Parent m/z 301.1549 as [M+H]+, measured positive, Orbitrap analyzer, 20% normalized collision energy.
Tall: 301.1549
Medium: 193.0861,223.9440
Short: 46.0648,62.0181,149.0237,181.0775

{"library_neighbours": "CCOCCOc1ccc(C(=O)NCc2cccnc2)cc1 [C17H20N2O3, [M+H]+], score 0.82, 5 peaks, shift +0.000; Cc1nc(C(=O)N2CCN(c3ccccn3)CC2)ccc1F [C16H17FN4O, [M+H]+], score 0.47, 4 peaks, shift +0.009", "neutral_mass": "300.1474", "formula": "C17H20N2O3", "rdbe": "9", "smiles": "COC(CNC(=O)c1cc(C2CC2)on1)c1ccccc1C"}
